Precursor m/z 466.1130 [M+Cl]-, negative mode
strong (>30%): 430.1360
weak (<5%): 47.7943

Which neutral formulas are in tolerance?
C13H28ClFN7O2PS (+0.1 ppm), C20H19F6N3O (+0.9 ppm), C18H24F6NO2P (-3.0 ppm); 97 CHNOPSFCl formulas within 5 ppm
Formula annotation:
C20H19F6N3O
What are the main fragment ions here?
430.1360 C20H18F6N3O-
What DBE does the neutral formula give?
10
Structural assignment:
C1CN(CC(=O)Nc2cc(C(F)(F)F)cc(C(F)(F)F)c2)CCN1c1ccccc1
Instrument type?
Orbitrap ID-X
Collision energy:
NCE 20%
